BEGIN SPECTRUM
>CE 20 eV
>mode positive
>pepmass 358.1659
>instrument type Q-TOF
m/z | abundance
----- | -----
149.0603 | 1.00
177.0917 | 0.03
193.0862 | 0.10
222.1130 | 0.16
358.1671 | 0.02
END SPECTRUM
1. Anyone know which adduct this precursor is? [M+H]+
2. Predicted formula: C20H23NO5
3. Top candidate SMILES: COc1cc(CCC(=O)NCc2ccc3c(c2)OCCO3)cc(OC)c1
